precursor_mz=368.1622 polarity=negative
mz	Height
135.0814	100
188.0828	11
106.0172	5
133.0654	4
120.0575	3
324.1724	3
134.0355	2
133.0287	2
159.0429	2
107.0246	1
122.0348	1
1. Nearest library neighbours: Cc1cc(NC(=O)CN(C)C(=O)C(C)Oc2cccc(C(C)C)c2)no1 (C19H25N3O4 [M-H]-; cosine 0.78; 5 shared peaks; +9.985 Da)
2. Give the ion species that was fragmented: [M-H]-
3. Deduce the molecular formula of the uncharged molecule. C20H23N3O4
4. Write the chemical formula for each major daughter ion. 188.0828 C10H10N3O-; 135.0814 C9H11O-; 133.0654 C9H9O-; 120.0575 C6H6N3-; 106.0172 C5H2N2O-
5. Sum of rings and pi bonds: 11
6. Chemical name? 5-{4-[4-(propan-2-yl)phenoxy]piperidine-1-carbonyl}pyrazine-2-carboxylic acid
7. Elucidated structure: CC(C)c1ccc(OC2CCN(C(=O)c3cnc(C(=O)O)cn3)CC2)cc1
8. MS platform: Bruker timsTOF Pro 2
9. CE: 40 eV
10. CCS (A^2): 213.0
